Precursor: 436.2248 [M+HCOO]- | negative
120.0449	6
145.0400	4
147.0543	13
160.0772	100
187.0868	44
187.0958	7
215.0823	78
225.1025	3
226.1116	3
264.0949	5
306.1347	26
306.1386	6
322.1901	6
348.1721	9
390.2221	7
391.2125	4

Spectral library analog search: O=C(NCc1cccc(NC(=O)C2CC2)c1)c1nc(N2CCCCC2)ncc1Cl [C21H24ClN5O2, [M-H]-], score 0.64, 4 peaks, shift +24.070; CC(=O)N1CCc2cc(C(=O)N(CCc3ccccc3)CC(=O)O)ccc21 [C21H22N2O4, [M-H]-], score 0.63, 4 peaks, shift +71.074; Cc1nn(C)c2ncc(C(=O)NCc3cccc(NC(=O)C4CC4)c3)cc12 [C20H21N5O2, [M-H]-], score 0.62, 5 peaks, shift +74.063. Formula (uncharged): C24H29N3O2. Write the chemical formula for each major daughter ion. 348.1721 C21H22N3O2-; 215.0823 C12H11N2O2-; 187.0868 C11H11N2O-; 160.0772 C10H10NO-; 147.0543 C8H7N2O-. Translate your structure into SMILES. O=C(NCc1cccc(NC(=O)C2CC2)c1)c1ccc(CN2CCCCC2)cc1. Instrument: Bruker timsTOF Pro 2. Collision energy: 60 eV. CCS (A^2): 223.2.
